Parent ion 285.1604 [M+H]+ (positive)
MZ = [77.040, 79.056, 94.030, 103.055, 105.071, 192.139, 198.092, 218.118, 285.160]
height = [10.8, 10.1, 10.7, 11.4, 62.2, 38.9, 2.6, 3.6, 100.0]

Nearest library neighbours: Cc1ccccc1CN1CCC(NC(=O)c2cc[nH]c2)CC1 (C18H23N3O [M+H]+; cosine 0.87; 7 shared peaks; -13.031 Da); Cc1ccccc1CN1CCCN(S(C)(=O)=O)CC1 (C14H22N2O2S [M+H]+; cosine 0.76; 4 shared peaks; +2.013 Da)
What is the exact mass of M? 284.1525
Formula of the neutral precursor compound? C17H20N2O2
Formula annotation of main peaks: 192.139 C12H18NO+, 105.071 C8H9+, 103.055 C8H7+, 94.030 C5H4NO+, 77.040 C6H5+
Degree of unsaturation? 9
Give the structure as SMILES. O=C(c1ccc[nH]1)N(CCc1ccccc1)C1CCOC1
Instrument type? Bruker timsTOF Pro 2
Collision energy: stepped 20/40/60 eV
CCS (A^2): 163.0
